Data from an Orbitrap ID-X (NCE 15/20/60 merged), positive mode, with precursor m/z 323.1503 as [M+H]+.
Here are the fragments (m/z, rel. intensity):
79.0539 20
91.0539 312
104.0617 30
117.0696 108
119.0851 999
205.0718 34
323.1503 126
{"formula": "C18H18N4O2", "smiles": "CCc1ccc(CNC(=O)Cc2nnc(-c3ccccn3)o2)cc1", "name": "N-[(4-ETHYLPHENYL)METHYL]-2-[5-(PYRIDIN-2-YL)-1,3,4-OXADIAZOL-2-YL]ACETAMIDE"}
